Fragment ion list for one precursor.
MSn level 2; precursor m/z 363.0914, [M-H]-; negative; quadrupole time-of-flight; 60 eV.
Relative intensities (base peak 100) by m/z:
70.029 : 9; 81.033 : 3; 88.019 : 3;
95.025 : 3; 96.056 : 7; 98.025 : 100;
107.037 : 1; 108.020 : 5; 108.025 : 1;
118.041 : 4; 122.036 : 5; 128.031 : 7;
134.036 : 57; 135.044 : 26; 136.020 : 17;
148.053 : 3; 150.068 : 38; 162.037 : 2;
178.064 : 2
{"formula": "C16H14F2N4O4", "smiles": "O=C(O)Cn1ccc(NC(=O)C2CC(=O)N(c3ccc(F)cc3F)C2)n1"}
